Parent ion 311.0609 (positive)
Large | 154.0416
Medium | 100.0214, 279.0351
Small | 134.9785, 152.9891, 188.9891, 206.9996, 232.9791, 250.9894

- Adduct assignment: [M+H]+
- Provide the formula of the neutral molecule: C14H15ClN2O2S
- Fragment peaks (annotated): 279.0351 C13H12ClN2OS+, 154.0416 C8H9ClN+, 100.0214 C4H6NS+
- Structural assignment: COC(CNC(=O)Nc1cccs1)c1ccccc1Cl
- Instrument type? Orbitrap ID-X
- Collision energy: NCE 20%
